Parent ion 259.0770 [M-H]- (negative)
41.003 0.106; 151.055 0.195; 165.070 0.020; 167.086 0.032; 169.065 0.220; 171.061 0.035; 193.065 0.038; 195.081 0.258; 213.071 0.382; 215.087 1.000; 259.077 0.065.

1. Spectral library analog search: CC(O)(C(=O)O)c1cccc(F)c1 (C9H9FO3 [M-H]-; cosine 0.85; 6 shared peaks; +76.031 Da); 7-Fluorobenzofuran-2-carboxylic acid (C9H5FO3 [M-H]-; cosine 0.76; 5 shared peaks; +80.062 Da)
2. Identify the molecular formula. C15H13FO3
3. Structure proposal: c1cccc(-c2ccc(C(C)(O)C(=O)O)cc2F)c1
4. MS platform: Orbitrap ID-X
5. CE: stepped or merged NCE 15/20/60
